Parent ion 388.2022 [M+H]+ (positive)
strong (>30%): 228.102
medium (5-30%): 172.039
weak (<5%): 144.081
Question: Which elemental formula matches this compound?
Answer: C24H25N3O2
Question: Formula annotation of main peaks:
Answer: 228.102 C14H14NO2+; 172.039 C10H6NO2+
Question: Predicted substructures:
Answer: amide, benzene ring, pyridine, indole
Question: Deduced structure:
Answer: CC(C)Cn1cc(C(=O)NCCc2c[nH]c3ccccc23)c2ccccc2c1=O
Question: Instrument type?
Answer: Orbitrap ID-X
Question: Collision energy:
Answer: NCE 30%
